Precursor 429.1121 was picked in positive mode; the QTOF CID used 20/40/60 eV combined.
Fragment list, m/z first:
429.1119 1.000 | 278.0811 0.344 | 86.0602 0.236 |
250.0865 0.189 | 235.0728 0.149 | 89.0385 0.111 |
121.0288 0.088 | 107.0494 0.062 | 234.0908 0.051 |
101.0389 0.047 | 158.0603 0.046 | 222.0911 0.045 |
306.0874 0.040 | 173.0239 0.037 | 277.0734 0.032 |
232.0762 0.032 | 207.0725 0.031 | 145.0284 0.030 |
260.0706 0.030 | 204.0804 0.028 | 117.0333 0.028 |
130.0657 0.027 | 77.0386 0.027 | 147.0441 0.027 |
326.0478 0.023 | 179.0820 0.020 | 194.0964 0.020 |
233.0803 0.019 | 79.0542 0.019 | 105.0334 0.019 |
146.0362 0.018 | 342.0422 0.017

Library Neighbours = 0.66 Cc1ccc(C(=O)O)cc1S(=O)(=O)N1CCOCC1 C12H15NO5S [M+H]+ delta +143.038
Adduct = [M+H]+
Formula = C21H20N2O6S
Fragments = 278.0811 C17H12NO3+; 250.0865 C16H12NO2+; 86.0602 C4H8NO+
Smiles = Cc1ccc(NC(=O)c2cc(=O)c3ccccc3o2)cc1S(=O)(=O)N1CCOCC1
